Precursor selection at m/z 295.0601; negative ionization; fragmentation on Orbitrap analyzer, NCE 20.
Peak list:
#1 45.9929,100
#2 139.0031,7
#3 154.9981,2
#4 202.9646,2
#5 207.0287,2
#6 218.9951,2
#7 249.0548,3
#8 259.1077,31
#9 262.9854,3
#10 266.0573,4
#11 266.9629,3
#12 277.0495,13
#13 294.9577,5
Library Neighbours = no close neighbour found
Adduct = [M+Cl]-
Candidate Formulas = C10H14F2N4S (-0.1 ppm), C8H17FO8 (-0.2 ppm), C12H12N4O3 (-0.9 ppm), C11H20Cl2F2 (-1.2 ppm), C7H12F4N4O2 (+4.1 ppm); 12 CHNOPSFCl formulas within 5 ppm
Formula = C12H12N4O3
Fragments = 45.9929 NO2-
Smiles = O=C(Cn1ccnc1[N+](=O)[O-])NCc1ccccc1
Name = Benznidazole
